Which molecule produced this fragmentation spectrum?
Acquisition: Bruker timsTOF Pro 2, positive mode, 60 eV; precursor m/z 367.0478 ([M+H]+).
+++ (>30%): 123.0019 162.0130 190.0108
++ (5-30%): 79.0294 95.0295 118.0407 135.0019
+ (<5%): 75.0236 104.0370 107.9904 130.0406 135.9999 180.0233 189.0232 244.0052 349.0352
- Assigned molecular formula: C15H9F3N4O2S
- Name: 2-(pyrimidin-2-yl)-N-[4-(trifluoromethoxy)phenyl]-1,3-thiazole-4-carboxamide
- Which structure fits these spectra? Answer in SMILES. O=C(Nc1ccc(OC(F)(F)F)cc1)c1csc(-c2ncccn2)n1
